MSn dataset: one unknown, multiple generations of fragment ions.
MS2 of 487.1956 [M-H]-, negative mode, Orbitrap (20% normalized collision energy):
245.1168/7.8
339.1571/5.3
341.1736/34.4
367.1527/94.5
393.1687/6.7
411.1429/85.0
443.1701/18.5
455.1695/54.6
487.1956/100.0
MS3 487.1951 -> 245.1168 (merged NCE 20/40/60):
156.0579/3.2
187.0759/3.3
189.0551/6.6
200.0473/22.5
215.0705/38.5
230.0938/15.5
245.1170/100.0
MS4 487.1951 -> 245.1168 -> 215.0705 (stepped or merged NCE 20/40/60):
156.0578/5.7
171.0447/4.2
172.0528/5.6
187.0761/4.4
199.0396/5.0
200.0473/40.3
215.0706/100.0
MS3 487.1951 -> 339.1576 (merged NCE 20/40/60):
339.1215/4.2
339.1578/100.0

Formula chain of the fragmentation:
C26H31O9- -(C11H14O6)-> C15H17O3- -(C2H6)-> C13H11O3-
C26H31O9- -(C5H8O5)-> C21H23O4-
{"formula": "C26H32O9", "smiles": "C=C1CC2C3(C)C(=C(O)C(=O)C2(C)C2(C(=O)OC)C(=O)C(C)OC(=O)C12C)C(C)(C)C(=O)CC3O"}
